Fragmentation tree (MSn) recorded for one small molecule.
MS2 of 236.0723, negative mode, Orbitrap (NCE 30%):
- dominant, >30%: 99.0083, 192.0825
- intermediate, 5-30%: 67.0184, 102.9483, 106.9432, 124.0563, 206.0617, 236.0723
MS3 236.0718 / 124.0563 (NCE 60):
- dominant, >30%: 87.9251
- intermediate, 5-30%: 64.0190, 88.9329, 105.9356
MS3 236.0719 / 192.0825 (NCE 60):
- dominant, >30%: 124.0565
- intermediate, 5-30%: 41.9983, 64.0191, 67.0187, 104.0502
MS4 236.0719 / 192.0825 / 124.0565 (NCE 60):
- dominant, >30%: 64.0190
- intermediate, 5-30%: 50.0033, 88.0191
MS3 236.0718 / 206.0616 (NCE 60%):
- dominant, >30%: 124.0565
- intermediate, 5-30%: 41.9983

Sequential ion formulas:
C12H11FNO3-, minus C5H4O3 gives C7H7FN-
C12H11FNO3-, minus CO2 gives C11H11FNO-, minus C4H4O gives C7H7FN-
C12H11FNO3-, minus CH2O gives C11H9FNO2-
Which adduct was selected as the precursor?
[M-H]-
Formula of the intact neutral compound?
C12H12FNO3
Give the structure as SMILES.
Cc1cc(N2CC(C(=O)O)CC2=O)ccc1F
